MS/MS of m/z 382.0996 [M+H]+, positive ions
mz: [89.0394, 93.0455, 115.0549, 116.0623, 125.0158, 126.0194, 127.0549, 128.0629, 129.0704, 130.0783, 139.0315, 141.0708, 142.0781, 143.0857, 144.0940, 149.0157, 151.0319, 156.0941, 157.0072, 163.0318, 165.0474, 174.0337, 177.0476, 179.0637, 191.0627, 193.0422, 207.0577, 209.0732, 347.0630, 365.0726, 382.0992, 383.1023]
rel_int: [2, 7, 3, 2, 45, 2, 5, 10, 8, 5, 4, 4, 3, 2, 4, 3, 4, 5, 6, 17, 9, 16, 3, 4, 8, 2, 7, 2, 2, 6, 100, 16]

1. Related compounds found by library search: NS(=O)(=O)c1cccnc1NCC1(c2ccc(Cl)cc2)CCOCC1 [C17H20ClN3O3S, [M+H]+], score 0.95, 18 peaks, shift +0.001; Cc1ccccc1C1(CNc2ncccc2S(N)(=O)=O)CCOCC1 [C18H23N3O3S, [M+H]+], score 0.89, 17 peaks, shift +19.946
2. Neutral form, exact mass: 381.0914
3. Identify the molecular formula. C17H20ClN3O3S
4. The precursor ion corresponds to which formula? C17H21ClN3O3S+
5. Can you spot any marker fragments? 125.0158 = chlorobenzyl
6. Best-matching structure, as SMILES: NS(=O)(=O)c1cccnc1NCC1(c2cccc(Cl)c2)CCOCC1
7. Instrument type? Bruker timsTOF Pro 2
8. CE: 20/40/60 eV combined
9. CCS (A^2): 181.6
